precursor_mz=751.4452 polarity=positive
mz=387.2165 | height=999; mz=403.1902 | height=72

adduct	[2M+Na]+
neutral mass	364.2263
formula	C22H28N4O
fragments	387.2165 C22H28N4NaO+
instrument	Bruker timsTOF Pro 2
collision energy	40 eV
ccs	267.9
